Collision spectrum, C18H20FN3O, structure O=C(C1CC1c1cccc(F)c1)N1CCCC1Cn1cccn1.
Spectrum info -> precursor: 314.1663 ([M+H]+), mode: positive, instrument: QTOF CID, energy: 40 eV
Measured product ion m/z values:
strong (>30%): 84.0807 135.0610 145.0454 163.0559 246.1295
medium (5-30%): 109.0451 115.0545 133.0454
weak (<5%): 152.1189 173.0514
Collision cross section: 178.7
